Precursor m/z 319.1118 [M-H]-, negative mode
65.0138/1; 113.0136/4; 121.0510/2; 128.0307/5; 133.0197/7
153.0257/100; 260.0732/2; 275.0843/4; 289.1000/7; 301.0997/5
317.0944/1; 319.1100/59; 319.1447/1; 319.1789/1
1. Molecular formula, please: C14H14F2N6O
2. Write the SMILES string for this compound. Cn1ncc2c(NCCO)nc(Nc3ccc(F)c(F)c3)nc21
3. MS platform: Orbitrap ID-X
4. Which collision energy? stepped or merged NCE 20/30/60
